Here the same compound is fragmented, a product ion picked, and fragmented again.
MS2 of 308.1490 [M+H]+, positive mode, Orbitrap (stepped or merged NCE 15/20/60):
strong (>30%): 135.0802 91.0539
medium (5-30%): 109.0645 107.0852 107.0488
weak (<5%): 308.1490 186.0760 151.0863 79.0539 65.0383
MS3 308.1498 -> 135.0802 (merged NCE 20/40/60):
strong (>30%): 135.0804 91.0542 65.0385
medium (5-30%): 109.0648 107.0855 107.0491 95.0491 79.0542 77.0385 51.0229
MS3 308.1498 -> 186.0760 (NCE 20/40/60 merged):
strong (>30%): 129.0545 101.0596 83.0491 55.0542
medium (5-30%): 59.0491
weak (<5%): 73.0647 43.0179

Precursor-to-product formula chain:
C16H22NO5+ -(C7H11NO4)-> C9H11O+
C16H22NO5+ -(C8H10O)-> C8H12NO4+
Question: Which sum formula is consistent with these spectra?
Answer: C16H21NO5
Question: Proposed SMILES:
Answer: CCOc1ccccc1CNC(=O)C1CC(C)C(C(=O)O)O1
